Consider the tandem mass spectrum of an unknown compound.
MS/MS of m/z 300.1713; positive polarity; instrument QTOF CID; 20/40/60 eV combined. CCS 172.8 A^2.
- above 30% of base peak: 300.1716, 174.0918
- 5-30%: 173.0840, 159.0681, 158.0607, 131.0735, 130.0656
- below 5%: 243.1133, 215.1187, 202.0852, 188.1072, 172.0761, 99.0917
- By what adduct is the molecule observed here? [M+H]+
- Formula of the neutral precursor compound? C17H21N3O2
- Suggested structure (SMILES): C(=O)(c1cc(C)nc2ccc(OC)cc12)N1CCNCC1C
